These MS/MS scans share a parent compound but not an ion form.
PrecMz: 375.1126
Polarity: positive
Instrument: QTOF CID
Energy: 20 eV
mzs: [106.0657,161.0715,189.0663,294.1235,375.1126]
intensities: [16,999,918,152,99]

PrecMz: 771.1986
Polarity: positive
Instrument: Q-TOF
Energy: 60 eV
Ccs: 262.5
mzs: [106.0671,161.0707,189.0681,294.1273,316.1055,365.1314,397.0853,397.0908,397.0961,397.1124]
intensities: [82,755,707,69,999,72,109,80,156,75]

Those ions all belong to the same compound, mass 374.1053 from 375.1126 as [M+H]+; 374.1047 from 771.1986 as [2M+Na]+.
- Write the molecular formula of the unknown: C17H18N4O4S
- Which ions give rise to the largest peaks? from the [2M+Na]+ precursor, 316.1055 C17H15N3NaO2+; 161.0707 C9H9N2O+
- Name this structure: 2-(3-methyl-2-oxo-2,3-dihydro-1H-1,3-benzodiazol-1-yl)-N-[4-(sulfamoylmethyl)phenyl]acetamide
- Can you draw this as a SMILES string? Cn1c(=O)n(CC(=O)Nc2ccc(CS(N)(=O)=O)cc2)c2ccccc21
